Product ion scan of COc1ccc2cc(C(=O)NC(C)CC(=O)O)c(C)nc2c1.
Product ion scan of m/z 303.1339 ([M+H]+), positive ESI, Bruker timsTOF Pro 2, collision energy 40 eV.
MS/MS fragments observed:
[
145.0657,0.04
157.0530,0.06 "C10H7NO+"
172.0765,1.00 "C11H10NO+"
200.0716,0.68 "C12H10NO2+"
202.0860,0.04 "C12H12NO2+"
217.0980,0.05 "C12H13N2O2+"
243.1140,0.04 "C14H15N2O2+"
303.1347,0.04 "C16H19N2O4+"
]
Ion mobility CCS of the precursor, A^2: 173.0
